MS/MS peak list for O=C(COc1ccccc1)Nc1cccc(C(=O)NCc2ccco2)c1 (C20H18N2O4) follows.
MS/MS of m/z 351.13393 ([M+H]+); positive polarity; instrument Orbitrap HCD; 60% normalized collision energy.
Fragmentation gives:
mass	Abund	label
53.03847	14	C4H5+
81.03330	100	C5H5O+
104.04930	7	C7H6N+
105.05713	21	C7H7N+
107.04901	3	C7H7O+
123.06767	4	C7H9NO+
132.04431	9	C8H6NO+
133.05207	30	C8H7NO+
160.03909	2	C9H6NO2+
161.04689	2	C9H7NO2+
180.08066	2	C13H10N+
181.06462	2
198.09114	4	C13H12NO+
226.08629	3	C14H12NO2+
254.08132	15	C15H12NO3+
